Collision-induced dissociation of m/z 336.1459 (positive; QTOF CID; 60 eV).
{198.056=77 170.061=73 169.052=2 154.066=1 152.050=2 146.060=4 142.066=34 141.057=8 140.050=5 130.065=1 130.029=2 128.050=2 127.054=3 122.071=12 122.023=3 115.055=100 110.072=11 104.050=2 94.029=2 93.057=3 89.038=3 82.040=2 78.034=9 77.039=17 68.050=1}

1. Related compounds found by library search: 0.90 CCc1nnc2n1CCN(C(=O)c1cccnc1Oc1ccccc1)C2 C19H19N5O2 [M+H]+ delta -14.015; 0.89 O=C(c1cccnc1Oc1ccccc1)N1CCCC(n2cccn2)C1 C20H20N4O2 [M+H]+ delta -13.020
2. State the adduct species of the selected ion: [M+H]+
3. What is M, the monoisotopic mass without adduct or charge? 335.1382
4. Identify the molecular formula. C18H17N5O2
5. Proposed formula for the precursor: C18H18N5O2+
6. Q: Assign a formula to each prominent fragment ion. 198.056 C12H8NO2+; 170.061 C11H8NO+; 142.066 C10H8N+; 122.071 C6H8N3+; 77.039 C6H5+
7. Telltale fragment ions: 77.039 = phenyl
8. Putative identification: 2-phenoxy-N-({5H,6H,7H-pyrrolo[2,1-c][1,2,4]triazol-3-yl}methyl)pyridine-3-carboxamide
9. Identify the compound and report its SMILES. O=C(NCc1nnc2n1CCC2)c1cccnc1Oc1ccccc1
